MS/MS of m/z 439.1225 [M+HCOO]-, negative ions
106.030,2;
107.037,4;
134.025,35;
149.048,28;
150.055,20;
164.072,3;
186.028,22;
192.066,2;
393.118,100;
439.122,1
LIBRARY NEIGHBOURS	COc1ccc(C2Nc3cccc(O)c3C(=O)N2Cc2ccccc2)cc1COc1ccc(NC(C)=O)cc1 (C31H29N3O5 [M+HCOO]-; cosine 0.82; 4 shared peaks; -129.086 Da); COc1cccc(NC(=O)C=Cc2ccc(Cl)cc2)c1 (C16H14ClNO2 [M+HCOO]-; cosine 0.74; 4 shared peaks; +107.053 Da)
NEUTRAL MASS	394.1253
CANDIDATE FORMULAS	C11H25F2N4O5PS (-2.1 ppm), C18H17F3N4O3 (-2.5 ppm), C19H18N6O2S (+7.9 ppm), C12H28ClFN4O3S2 (-8.2 ppm); 167 CHNOPSFCl formulas within 10 ppm
FORMULA	C18H17F3N4O3
PRECURSOR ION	C19H18F3N4O5-
FRAGMENTS	393.118 C18H16F3N4O3-, 186.028 C7H3F3N3-, 164.072 C9H10NO2-, 150.055 C8H8NO2-, 134.025 C7H4NO2-
SMILES	CC(=O)Nc1ccc(OCC(O)Cn2nc(C(F)(F)F)c3cnccc32)cc1
INSTRUMENT	Bruker timsTOF Pro 2
COLLISION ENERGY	20/40/60 eV combined
CCS	197.4
